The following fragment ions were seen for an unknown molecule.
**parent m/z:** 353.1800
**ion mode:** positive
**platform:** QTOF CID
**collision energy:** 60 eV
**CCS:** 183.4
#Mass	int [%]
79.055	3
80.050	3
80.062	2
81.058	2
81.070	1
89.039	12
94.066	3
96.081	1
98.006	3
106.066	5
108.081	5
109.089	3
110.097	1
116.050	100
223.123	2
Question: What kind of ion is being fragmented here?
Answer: [M+H]+
Question: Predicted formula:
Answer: C20H24N4S
Question: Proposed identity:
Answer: 4-[(1-{methyl[(1,3-thiazol-2-yl)methyl]amino}-6-azaspiro[2.5]octan-6-yl)methyl]benzonitrile
Question: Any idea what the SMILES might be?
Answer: CN(Cc1nccs1)C1CC12CCN(Cc1ccc(C#N)cc1)CC2
